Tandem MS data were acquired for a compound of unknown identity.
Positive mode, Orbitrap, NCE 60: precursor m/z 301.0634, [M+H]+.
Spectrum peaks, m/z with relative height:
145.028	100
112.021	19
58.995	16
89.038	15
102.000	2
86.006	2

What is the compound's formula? C15H12N2O3S
In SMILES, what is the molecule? O=C(c1cc2ccccc2o1)N1CC(Oc2nccs2)C1
